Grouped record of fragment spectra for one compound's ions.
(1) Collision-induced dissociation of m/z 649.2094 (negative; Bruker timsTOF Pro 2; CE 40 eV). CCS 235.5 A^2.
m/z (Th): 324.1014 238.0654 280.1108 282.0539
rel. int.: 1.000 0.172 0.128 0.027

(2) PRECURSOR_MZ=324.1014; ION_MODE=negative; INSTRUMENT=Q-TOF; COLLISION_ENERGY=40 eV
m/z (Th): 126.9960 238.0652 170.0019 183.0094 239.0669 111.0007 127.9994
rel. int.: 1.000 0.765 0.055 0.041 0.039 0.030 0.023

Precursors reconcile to 325.1083 from 649.2094 as [2M-H]-; 325.1087 from 324.1014 as [M-H]-.
Which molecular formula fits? C16H20ClNO4
Fragmentation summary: from the [2M-H]- precursor, 324.1014 C16H19ClNO4-; 280.1108 C15H19ClNO2-
Resolved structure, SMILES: c1(C(=O)N2CCCC(C(=O)O)C2)cc(Cl)ccc1OC(C)C
